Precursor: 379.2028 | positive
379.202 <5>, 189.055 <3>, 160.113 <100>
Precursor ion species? [M+H]+. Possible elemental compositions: C16H31F4O3P (+2.2 ppm), C15H28ClFN6O2 (+2.4 ppm), C23H26N2O3 (+3.1 ppm); 59 CHNOPSFCl formulas within 10 ppm. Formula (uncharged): C23H26N2O3. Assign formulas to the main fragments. 189.055 C11H9O3+; 160.113 C11H14N+. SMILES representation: COCc1c(C(=O)N(C)Cc2ccccc2N2CCCC2)oc2ccccc12. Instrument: Bruker timsTOF Pro 2. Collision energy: 20 eV. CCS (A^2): 188.0.
